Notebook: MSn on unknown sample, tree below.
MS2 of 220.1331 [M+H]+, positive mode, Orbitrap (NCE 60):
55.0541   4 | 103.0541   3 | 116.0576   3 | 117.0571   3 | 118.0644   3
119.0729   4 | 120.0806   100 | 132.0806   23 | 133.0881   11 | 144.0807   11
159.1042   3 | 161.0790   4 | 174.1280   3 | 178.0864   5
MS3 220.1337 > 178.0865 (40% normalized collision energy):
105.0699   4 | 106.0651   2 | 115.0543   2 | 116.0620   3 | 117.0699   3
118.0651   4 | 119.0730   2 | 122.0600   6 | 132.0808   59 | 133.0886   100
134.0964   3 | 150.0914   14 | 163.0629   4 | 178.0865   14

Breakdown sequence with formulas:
C13H18NO2+ -(C3H6)-> C10H12NO2+
FORMULA	C13H17NO2
SMILES	C=C(C)CNc1ccc(C(C)C(=O)O)cc1
NAME	alminoprofen
